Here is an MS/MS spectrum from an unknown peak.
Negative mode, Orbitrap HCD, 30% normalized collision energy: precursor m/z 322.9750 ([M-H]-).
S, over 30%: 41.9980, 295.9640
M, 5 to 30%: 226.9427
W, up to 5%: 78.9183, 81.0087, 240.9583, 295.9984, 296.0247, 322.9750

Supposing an [M-H]- ion, M works out to 322.9750 + 1.0073 = 323.9823 Da.
Elemental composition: C9H8BrF3N4O, -3.3 ppm, RDBE 6.
Fragments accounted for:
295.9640 C8H6BrF3N3O-, loss of hydrogen cyanide (CHN)
226.9427 C5H3BrF3N2-, loss of C4H4N2O
41.9980 CNO-, loss of C8H7BrF3N3; cyanate
These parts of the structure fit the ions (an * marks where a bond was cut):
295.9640 *CNC(=O)Cn1nc(C(F)(F)F)c(Br)c1C
226.9427 *n1nc(C(F)(F)F)c(Br)c1C
ID: Cc1c(Br)c(C(F)(F)F)nn1CC(=O)NCC#N  FORMULA: C9H8BrF3N4O
